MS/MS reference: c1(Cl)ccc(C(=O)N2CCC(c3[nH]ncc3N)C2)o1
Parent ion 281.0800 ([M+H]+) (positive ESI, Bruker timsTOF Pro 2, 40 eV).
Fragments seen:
# above 30% of base peak
128.9745 [C5H2ClO2+]
# 5-30%
119.0610 [C7H7N2+],92.0500 [C6H6N+],82.0660 [C5H8N+],109.0766 [C6H9N2+],136.0876 [C7H10N3+],72.9849 [C3H2Cl+],80.0503 [C5H6N+],107.0609 [C6H7N2+],134.0718 [C7H8N3+]
# below 5%
124.0874 [C6H10N3+],100.9794 [C4H2ClO+],95.0610 [C5H7N2+]
